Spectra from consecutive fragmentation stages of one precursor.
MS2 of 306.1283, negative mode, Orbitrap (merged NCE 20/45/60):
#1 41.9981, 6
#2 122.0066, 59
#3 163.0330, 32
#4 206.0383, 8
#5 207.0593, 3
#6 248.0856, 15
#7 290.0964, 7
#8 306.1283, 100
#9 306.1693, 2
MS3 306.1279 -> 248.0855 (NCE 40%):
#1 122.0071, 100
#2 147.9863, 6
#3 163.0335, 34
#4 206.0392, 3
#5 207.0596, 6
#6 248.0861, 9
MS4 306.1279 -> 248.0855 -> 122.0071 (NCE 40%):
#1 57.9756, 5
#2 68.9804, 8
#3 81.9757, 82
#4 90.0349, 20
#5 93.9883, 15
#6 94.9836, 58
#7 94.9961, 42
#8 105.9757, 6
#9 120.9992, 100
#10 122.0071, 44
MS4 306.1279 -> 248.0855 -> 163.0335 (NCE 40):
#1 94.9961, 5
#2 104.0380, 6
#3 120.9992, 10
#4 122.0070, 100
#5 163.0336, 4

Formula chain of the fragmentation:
C15H20N3O2S- -(C3H6O)-> C12H14N3OS- -(C4H7NO)-> C8H7N2S-
1. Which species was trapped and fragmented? [M-H]-
2. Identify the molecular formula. C15H21N3O2S
3. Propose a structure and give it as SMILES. C(C)(C)(NC(=O)c1cc(-c2csc(C)n2)c[nH]1)C(C)(C)O
